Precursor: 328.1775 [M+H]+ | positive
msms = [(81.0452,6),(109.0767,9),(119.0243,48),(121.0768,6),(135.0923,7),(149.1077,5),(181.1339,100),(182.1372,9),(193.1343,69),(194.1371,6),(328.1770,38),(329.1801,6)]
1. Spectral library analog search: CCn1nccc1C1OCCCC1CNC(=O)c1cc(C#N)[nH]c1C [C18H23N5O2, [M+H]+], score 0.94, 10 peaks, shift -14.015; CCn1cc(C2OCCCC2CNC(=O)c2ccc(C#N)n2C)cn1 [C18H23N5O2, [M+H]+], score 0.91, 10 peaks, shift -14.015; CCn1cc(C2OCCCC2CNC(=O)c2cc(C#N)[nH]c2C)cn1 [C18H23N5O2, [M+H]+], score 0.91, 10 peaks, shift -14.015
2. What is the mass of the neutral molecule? 327.1695
3. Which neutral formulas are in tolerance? C11H27Cl2N7 (-0.8 ppm), C17H21N5O2 (+2.1 ppm), C17H29NOS2 (+3.6 ppm), C14H25ClF3N3 (+4.0 ppm), C13H27ClFN3O3 (-7.0 ppm); 30 CHNOPSFCl formulas within 10 ppm
4. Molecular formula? C17H21N5O2
5. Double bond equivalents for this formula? 10
6. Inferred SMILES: CCn1nccc1C1OCCCC1CNC(=O)c1c[nH]c(C#N)c1
7. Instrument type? Bruker timsTOF Pro 2
8. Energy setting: 20/40/60 eV combined
9. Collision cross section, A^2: 182.6
